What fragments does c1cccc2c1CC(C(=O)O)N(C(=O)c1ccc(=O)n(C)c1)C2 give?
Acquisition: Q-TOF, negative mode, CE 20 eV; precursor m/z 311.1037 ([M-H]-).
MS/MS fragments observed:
- 267.115 (1000) C16H15N2O2-
- 311.105 (207) C17H15N2O4-
- 210.093 (106)
- 225.104 (77) C14H13N2O-
- 265.099 (23) C16H13N2O2-
CCS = 174.9
